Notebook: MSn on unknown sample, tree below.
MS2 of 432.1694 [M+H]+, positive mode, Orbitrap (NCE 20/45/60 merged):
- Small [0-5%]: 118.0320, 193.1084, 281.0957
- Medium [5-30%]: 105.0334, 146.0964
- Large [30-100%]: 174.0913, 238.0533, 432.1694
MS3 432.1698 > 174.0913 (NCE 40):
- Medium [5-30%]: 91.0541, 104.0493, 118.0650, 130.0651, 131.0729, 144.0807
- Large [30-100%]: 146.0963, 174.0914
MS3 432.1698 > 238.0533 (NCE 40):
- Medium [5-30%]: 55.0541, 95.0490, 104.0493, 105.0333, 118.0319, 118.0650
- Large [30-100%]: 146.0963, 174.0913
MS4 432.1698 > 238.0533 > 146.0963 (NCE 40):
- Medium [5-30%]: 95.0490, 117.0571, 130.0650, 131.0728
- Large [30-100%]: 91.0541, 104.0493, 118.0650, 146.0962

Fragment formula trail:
C20H26N5O4S+ -(C9H14N4O3S)-> C11H12NO+
C20H26N5O4S+ -(C9H14N4O)-> C11H12NO3S+ -(CO3S)-> C10H12N+
Formula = C20H25N5O4S
Smiles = COc1ccc(N2CCN(C(=O)c3ccc(S(=O)(=O)N4CCCC4)cc3)CC2)nn1
